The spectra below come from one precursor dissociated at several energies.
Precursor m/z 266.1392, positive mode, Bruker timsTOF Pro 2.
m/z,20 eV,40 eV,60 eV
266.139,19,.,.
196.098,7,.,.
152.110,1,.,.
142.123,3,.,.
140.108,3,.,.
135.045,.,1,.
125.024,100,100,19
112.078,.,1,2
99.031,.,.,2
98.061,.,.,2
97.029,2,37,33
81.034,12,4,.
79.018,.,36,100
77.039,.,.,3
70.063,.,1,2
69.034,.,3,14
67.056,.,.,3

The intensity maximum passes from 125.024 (C6H5O3+) at low energy to 79.018 (C5H3O+) at high energy.
adduct: [M+H]+
formula: C14H19NO4
smiles: O=C(O)c1ccc(CN(CC2CCOC2)C2CC2)o1
name: 5-({cyclopropyl[(oxolan-3-yl)methyl]amino}methyl)furan-2-carboxylic acid
